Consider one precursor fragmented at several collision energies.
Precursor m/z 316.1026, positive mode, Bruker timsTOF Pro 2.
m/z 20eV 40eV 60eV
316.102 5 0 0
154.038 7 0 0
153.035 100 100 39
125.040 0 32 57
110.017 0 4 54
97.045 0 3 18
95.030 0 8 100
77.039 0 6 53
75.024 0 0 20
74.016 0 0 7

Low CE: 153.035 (C8H6FO2+) most intense. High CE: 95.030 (C6H4F+) most intense.
Anyone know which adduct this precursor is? [M+H]+. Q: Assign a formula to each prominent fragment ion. 153.035 C8H6FO2+, 125.040 C7H6FO+, 110.017 C6H3FO+, 97.045 C6H6F+, 95.030 C6H4F+. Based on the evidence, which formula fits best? C14H18FNO4S. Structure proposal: COc1cc(C(=O)N(C)CC2CCS(=O)(=O)C2)ccc1F.
